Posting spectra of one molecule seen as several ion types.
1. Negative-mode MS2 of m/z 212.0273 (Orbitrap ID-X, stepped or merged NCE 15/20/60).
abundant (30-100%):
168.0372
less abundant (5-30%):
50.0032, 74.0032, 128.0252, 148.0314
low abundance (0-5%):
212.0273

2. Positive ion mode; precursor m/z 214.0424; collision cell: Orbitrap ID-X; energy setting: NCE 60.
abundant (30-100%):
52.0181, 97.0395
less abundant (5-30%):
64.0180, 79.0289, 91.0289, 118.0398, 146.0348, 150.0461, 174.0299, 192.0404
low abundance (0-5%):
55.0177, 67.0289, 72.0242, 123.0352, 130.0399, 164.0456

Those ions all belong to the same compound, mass 213.0346 from 212.0273 as [M-H]-, 213.0351 from 214.0424 as [M+H]+.
From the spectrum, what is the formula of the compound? C8H5F2N3O2. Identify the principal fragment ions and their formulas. from the [M-H]- precursor, 168.0372 C7H4F2N3-, 148.0314 C7H3FN3-, 128.0252 C7H2N3-. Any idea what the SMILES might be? O=C(O)c1c(C(F)F)nc2cnccn12.
